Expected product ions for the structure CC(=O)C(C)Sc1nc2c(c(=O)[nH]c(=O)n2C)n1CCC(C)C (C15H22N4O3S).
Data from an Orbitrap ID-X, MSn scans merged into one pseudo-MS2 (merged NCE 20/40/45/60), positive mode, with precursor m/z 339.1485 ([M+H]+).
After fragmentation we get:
42.0338 (11); 69.9745 (9); 96.0807 (10); 99.0011 (9); 128.0275 (20); 139.0324 (12); 156.0224 (10); 180.0590 (12); 192.1131 (25); 198.0204 (13); 199.0283 (83); 208.0539 (10); 235.1190 (65); 251.0596 (100); 269.1066 (19); 339.1482 (96)
